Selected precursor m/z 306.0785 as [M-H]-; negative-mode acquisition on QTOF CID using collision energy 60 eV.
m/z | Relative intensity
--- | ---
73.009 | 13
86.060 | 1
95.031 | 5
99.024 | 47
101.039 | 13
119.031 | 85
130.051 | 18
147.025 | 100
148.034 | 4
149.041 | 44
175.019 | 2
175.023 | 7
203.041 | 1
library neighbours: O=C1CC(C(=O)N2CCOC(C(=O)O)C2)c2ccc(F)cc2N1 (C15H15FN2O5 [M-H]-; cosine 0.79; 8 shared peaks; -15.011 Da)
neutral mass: 307.0856
candidate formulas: C15H14FNO5 (+0.6 ppm), C16H18FNS2 (-2.3 ppm), C10H18ClN5O2S (-3.9 ppm), C11H15F6NS (+9.2 ppm), C10H20F3NO2S2 (-9.7 ppm); 52 CHNOPSFCl formulas within 10 ppm
formula: C15H14FNO5
groups: carboxylic acid, amide, benzene ring, morpholine, furan, aryl fluoride
name: 4-[2-(6-fluoro-1-benzofuran-3-yl)acetyl]morpholine-3-carboxylic acid
smiles: O=C(O)C1COCCN1C(=O)Cc1coc2cc(F)ccc12
